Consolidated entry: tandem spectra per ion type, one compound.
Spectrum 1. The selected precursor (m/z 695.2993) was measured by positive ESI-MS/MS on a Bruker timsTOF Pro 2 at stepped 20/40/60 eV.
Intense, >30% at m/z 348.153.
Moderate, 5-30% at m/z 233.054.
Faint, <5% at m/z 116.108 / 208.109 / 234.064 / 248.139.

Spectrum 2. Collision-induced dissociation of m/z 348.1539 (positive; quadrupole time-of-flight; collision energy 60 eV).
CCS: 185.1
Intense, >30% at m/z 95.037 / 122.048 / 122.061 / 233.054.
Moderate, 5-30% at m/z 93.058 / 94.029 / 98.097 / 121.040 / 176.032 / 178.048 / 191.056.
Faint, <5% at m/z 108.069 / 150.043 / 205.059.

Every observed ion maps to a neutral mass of 347.1460 from 695.2993 as [2M+H]+; 347.1466 from 348.1539 as [M+H]+.
FORMULA: C15H20F3N3O3
FRAGMENTS: from the [2M+H]+ precursor, 348.153 C15H21F3N3O3+; 116.108 C6H14NO+
SMILES: CC1CN(C(=O)NCc2ccncc2OCC(F)(F)F)CC(C)O1
